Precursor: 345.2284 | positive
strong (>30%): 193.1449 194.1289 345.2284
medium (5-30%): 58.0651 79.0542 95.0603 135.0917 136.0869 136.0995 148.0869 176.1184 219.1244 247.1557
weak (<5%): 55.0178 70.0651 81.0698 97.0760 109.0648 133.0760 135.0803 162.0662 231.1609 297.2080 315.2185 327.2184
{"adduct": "[M+H]+", "formula": "C19H28N4O2", "precursor_ion": "C19H29N4O2+", "name": "rac-(1R,2S)-N-[4-(4-methylpiperazin-1-yl)pyridin-2-yl]-2-(oxan-4-yl)cyclopropane-1-carboxamide", "smiles": "CN1CCN(c2ccnc(NC(=O)C3CC3C3CCOCC3)c2)CC1", "instrument": "Orbitrap ID-X", "collision_energy": "NCE 20/45/60 merged"}
